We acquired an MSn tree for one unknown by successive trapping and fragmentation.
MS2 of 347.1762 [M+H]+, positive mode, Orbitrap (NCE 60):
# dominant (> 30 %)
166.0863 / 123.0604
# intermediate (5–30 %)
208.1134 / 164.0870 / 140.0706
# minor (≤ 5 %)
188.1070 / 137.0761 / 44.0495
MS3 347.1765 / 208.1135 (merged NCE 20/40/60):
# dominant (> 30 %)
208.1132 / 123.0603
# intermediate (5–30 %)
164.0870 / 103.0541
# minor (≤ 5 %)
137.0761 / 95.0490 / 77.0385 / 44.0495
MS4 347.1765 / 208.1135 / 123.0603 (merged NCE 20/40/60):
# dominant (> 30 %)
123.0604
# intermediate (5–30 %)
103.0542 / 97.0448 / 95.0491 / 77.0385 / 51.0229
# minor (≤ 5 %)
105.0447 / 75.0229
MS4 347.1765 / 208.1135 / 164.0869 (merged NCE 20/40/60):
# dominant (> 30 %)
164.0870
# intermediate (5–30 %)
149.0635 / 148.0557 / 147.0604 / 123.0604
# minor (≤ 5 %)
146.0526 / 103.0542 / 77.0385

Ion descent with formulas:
C19H24FN2O3+, minus C7H9NO2 gives C12H15FNO+, minus C4H7NO gives C8H8F+
C19H24FN2O3+, minus C7H9NO2 gives C12H15FNO+, minus C2H4O gives C10H11FN+
Empirical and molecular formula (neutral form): C19H23FN2O3. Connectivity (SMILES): COc1cc(C)n(CCNC(=O)CCc2ccc(F)c(C)c2)c(=O)c1.
